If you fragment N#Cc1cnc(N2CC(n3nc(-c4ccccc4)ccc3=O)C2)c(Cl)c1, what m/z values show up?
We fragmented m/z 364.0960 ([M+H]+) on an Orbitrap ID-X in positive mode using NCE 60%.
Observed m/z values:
Peak m/z: 192.0319 156.0551 166.0164 155.0002 173.0708 177.1020 115.0538 130.0648 211.0863 158.0596 175.0864 157.0630 156.0804 183.0917
Rel. Int.: 100 13 9 8 7 6 5 5 5 4 3 3 3 2
label: [C9H7ClN3+] [C9H6N3+] [C7H5ClN3+] - [C10H9N2O+] - - - [C13H11N2O+] - - [C9H7N3+] - [C12H11N2+]
